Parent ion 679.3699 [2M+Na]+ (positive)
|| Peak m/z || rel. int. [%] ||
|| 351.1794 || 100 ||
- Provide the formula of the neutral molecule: C18H24N4O2
- Can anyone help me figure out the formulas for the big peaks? 351.1794 C18H24N4NaO2+
- Instrument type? Bruker timsTOF Pro 2
- CE: 20 eV
- CCS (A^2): 267.0
